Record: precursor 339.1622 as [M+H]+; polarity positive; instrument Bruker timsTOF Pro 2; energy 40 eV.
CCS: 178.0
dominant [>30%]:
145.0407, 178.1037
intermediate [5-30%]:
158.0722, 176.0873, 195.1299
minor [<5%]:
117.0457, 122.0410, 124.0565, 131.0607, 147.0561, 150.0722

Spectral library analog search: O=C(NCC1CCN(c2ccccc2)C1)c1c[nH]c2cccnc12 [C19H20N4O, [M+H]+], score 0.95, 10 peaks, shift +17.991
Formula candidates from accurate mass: C19H19FN4O (+1.9 ppm), C11H26N6O2S2 (-2.8 ppm), C9H23ClN10S (+9.7 ppm); 49 CHNOPSFCl formulas within 10 ppm
What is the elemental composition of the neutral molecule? C19H19FN4O
Note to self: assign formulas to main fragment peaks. 195.1299 C11H16FN2+; 178.1037 C11H13FN+; 176.0873 C11H11FN+; 145.0407 C8H5N2O+; 124.0565 C7H7FN+
Candidate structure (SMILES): c1(N2CCC(CNC(=O)c3c[nH]c4cccnc34)C2)ccccc1F
Substance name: N-{[1-(2-fluorophenyl)pyrrolidin-3-yl]methyl}-1H-pyrrolo[3,2-b]pyridine-3-carboxamide
